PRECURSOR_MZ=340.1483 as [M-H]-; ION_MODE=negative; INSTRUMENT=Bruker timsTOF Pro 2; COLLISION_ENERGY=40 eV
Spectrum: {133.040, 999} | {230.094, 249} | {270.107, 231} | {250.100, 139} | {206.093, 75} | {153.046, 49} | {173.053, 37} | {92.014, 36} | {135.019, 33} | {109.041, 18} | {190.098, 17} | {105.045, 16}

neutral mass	341.1551
precursor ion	C16H20F2N3O3-
fragments	270.107 C12H14F2N3O2-; 250.100 C12H13FN3O2-; 206.093 C10H12N3O2-; 153.046 C7H6FN2O-; 133.040 C7H5N2O-
formula	C16H21F2N3O3
rdbe	7
groups	amide, pyridine, pyrrolidine
smiles	CCCC(=O)N1CCCC1C(=O)Nc1cccc(OCC(F)F)n1
name	1-butanoyl-N-[6-(2,2-difluoroethoxy)pyridin-2-yl]pyrrolidine-2-carboxamide
